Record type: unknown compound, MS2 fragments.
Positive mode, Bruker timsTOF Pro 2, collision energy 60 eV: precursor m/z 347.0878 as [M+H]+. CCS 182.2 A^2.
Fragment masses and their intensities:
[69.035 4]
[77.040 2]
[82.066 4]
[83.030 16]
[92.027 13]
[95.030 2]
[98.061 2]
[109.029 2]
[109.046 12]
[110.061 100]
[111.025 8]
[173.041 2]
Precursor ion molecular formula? C14H17F2N2O4S+
Assigned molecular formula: C14H16F2N2O4S
Calc. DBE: 7
List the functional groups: sulfonamide, benzene ring
SMILES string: Cc1nc(CNS(=O)(=O)c2ccc(OCC(F)F)cc2)oc1C
Any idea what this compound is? 4-(2,2-difluoroethoxy)-N-[(4,5-dimethyl-1,3-oxazol-2-yl)methyl]benzene-1-sulfonamide
